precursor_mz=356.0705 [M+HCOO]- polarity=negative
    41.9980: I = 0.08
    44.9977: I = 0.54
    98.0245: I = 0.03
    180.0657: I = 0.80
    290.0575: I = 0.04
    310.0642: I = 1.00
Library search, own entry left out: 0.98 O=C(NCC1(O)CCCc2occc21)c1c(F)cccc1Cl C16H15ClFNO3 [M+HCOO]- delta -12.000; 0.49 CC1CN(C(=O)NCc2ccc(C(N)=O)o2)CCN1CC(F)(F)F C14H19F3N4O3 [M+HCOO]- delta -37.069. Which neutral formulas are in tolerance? C15H15ClFNO3 (-0.5 ppm), C8H14F5N3O2S (-1.3 ppm), C7H17Cl2F2N5O2 (-1.4 ppm), C24H9N (-3.9 ppm); 31 CHNOPSFCl formulas within 5 ppm. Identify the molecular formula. C15H15ClFNO3. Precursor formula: C16H16ClFNO5-. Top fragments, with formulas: 310.0642 C15H14ClFNO3-; 41.9980 CNO-. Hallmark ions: 41.9980 = cyanate. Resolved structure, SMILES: CC(O)(CNC(=O)c1c(F)cccc1Cl)Cc1ccco1. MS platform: Orbitrap ID-X. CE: NCE 15.
